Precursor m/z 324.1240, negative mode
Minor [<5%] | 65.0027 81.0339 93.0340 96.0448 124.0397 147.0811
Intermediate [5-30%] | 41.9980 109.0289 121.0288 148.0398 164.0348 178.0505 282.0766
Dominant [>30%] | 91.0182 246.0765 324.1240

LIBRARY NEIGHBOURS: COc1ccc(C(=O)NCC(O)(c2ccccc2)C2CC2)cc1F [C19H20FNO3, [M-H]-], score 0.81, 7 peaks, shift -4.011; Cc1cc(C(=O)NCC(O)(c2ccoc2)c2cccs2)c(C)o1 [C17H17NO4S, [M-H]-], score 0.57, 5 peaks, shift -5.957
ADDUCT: [M-H]-
NEUTRAL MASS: 325.1314
CANDIDATE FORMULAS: C19H19NO4 (-0.4 ppm), C13H20N5O3P (+2.8 ppm), C14H28ClNOS2 (+3.7 ppm); 24 CHNOPSFCl formulas within 5 ppm
FORMULA: C19H19NO4
SMILES: O=C(NCC(O)(c1ccccc1)C1CC1)c1ccc2c(c1)OCO2
INSTRUMENT: Orbitrap ID-X
COLLISION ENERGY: stepped or merged NCE 20/30/60
